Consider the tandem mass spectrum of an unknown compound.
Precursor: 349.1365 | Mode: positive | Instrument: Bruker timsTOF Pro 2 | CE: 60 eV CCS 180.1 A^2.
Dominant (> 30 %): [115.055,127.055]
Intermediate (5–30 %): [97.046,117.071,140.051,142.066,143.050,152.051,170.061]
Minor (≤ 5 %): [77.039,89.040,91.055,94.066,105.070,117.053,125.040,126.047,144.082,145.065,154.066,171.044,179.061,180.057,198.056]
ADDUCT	[M+H]+
FORMULA	C18H18F2N2O3
NAME	rac-N-[(1R,2S)-3,3-difluoro-2-hydroxycyclohexyl]-4H,5H-naphtho[2,1-d][1,2]oxazole-3-carboxamide
SMILES	C1CCC(F)(F)C(O)C1NC(=O)c1noc2c1CCc1ccccc1-2
